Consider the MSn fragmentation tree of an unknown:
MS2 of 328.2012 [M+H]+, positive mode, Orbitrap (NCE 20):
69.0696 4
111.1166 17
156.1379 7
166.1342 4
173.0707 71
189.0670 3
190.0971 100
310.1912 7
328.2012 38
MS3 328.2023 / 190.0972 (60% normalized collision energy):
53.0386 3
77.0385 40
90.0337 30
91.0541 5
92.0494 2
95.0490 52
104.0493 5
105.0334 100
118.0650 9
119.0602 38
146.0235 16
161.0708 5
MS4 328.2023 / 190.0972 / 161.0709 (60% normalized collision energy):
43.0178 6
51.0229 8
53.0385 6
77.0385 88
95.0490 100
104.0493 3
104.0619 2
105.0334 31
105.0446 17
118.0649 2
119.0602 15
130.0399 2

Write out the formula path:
C19H26N3O2+, minus C9H14O gives C10H12N3O+, minus CH3N gives C9H9N2O+
Empirical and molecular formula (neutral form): C19H25N3O2
Annotation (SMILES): CC1(C)CCC(C(=O)NCCc2nnc(-c3ccccc3)o2)CC1
